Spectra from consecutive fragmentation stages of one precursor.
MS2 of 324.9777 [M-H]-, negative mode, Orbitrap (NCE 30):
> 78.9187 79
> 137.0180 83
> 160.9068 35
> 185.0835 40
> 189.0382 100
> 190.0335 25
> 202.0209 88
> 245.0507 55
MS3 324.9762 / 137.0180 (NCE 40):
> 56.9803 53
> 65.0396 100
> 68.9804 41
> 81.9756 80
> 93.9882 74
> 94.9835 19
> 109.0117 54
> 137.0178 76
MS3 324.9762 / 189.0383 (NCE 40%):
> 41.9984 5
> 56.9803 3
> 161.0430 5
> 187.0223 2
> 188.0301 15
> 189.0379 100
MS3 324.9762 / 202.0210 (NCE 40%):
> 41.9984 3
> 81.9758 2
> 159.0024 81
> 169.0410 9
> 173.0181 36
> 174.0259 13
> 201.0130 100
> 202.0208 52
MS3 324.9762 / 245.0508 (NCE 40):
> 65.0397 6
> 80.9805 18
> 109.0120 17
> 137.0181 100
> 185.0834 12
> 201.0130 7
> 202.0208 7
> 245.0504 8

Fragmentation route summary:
C11H10BrN4OS-, minus C5H5BrN2O gives C6H5N2S-
C11H10BrN4OS-, minus BrH gives C11H9N4OS-
Q: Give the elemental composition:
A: C11H11BrN4OS
Q: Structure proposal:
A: CC(=NNC(=O)c1cc(C)[nH]n1)c1ccc(Br)s1
